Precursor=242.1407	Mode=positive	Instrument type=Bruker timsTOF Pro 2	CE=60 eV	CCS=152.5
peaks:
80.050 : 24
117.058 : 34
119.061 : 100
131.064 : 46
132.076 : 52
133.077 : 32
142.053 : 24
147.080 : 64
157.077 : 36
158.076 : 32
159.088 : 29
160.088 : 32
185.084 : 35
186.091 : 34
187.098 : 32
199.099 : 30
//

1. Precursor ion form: [M+H]+
2. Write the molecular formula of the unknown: C13H15N5
3. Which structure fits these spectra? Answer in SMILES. CNc1cc(C)nc2c3c(C)cc(C)nc3nn12
